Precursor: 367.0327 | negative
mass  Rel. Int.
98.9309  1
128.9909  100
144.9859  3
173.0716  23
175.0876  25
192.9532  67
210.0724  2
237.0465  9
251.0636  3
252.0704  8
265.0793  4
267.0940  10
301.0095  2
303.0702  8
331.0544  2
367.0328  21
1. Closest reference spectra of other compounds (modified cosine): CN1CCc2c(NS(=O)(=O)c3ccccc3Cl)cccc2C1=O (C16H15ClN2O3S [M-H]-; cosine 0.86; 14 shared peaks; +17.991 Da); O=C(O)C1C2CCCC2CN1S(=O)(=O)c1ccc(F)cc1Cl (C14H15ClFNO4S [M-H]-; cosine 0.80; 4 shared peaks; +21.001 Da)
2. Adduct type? [M-H]-
3. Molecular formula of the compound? C16H14ClFN2O3S
4. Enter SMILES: CN1CCc2c(NS(=O)(=O)c3cc(F)ccc3Cl)cccc2C1=O
5. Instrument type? Bruker timsTOF Pro 2
6. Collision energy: 40 eV
7. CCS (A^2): 178.1
